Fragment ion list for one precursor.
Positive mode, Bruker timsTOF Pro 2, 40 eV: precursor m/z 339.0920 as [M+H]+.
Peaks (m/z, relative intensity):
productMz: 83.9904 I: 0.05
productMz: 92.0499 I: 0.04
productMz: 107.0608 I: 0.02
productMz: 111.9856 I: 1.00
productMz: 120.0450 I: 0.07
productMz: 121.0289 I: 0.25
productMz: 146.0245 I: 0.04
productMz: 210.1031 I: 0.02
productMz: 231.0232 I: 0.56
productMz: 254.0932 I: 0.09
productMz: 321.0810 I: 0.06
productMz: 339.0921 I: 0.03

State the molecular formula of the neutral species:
C17H14N4O2S
Enter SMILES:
O=C(NCc1ccncc1)c1ccc(NC(=O)c2cscn2)cc1
